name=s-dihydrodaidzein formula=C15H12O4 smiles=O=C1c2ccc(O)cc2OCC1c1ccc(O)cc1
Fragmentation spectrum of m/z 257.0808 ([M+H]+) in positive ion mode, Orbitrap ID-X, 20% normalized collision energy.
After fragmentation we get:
MODERATE: [107.049,135.044,137.023]
MAJOR: [123.044,163.039,257.081]
